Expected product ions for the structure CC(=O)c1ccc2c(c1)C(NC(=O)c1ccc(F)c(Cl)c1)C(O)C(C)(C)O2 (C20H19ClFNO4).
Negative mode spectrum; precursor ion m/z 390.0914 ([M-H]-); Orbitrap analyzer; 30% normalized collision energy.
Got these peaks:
160.0399 33, 171.9965 19, 211.0326 10, 318.0328 100, 332.0485 58, 354.0689 21, 372.0796 33, 390.0908 16
